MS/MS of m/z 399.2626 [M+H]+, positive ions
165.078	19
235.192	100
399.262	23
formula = C20H30N8O
fragments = 235.192 C13H23N4+; 165.078 C7H9N4O+
smiles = O=C(NCc1nnc2n1CCC2)N1CCCC(c2n[nH]c(C3CCCCC3)n2)C1
instrument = Bruker timsTOF Pro 2
collision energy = 20 eV
ccs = 195.2
